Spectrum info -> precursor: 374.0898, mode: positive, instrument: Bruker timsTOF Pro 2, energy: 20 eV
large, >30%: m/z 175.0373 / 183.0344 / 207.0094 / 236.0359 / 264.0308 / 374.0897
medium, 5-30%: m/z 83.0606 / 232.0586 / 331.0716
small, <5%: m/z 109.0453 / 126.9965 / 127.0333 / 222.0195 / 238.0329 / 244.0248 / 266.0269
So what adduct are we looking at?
[M+H]+
Exact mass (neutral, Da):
373.0820
Neutral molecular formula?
C14H14F3N5O2S
If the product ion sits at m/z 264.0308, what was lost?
C4H6N4
Propose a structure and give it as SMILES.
O=C(CSc1nnnn1C1CC1)NCc1ccccc1OC(F)(F)F
